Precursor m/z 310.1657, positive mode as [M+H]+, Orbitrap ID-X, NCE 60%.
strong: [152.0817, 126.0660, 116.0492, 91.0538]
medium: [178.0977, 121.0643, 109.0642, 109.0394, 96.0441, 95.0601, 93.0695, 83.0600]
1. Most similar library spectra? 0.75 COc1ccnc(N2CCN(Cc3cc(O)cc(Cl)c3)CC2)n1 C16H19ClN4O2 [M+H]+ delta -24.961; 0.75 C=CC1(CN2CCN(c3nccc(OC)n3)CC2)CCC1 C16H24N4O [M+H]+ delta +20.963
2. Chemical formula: C17H19N5O
3. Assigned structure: COc1ccnc(N2CCN(Cc3ccc(C#N)cc3)CC2)n1
